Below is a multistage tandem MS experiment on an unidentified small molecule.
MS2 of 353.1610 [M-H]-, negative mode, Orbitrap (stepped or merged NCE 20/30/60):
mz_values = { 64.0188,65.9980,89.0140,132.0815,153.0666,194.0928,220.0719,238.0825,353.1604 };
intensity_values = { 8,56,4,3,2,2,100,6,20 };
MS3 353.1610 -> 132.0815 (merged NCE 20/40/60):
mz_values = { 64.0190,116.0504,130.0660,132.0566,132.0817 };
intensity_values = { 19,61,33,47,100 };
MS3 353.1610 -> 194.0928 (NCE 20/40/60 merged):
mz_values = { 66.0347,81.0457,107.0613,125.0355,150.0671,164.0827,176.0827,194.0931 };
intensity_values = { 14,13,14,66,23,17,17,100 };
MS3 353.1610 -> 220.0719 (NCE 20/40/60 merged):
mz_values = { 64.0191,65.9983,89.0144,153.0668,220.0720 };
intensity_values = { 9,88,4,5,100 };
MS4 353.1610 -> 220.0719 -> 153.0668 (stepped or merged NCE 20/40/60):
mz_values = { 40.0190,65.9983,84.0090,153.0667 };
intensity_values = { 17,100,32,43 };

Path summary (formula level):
C19H21N4O3- -(C10H11N3O3)-> C9H10N-
C19H21N4O3- -(C10H9NO)-> C9H12N3O2-
C19H21N4O3- -(C9H11N)-> C10H10N3O3-
Question: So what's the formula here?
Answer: C19H22N4O3
Question: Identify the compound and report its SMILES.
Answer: CC1Cc2ccccc2N1C(=O)Cc1nc(=O)cc(N2CCOCC2)[nH]1
